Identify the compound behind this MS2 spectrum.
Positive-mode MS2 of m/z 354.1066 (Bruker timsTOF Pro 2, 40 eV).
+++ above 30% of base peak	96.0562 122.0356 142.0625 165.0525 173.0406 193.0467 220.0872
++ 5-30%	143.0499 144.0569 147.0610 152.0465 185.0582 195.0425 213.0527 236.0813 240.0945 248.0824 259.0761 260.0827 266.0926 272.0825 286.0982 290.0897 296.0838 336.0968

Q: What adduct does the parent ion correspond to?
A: [M+H]+
Q: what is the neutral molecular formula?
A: C16H14F3N3O3
Q: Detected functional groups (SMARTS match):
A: carboxylic acid; amide; benzene ring; pyrazole; trifluoromethyl
Q: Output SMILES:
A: FC(F)(F)c1ccccc1C1CC1C(=O)Nc1ccn(CC(=O)O)n1
